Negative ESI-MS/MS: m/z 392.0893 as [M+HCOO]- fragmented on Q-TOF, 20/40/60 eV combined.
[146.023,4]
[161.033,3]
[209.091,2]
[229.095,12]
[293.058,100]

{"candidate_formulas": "C12H18F4NO4P (+0.4 ppm), C14H16F3N3O2S (-1.3 ppm), C11H17F4N3O3S (-4.5 ppm); 88 CHNOPSFCl formulas within 10 ppm", "formula": "C14H16F3N3O2S", "name": "N-(2-cyanoethyl)-N-(1-cyclopropylethyl)-6-(trifluoromethyl)pyridine-3-sulfonamide", "smiles": "FC(F)(F)c1ccc(S(=O)(=O)N(CCC#N)C(C)C2CC2)cn1"}
